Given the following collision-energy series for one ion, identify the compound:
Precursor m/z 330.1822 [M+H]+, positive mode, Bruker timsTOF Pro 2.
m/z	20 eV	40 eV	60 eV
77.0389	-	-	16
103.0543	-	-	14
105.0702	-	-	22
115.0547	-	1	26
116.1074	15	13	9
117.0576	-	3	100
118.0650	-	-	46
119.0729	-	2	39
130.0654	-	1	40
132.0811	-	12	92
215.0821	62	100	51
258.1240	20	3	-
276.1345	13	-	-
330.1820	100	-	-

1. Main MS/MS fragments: 276.1345 C14H18N3O3+, 258.1240 C14H16N3O2+, 215.0821 C12H11N2O2+, 116.1074 C6H14NO+, 105.0702 C8H9+, 103.0543 C8H7+, 77.0389 C6H5+
2. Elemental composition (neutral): C18H23N3O3
3. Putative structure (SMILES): c1(C(=O)N2CCOCCC2C)nn(-c2ccccc2CC)cc1O
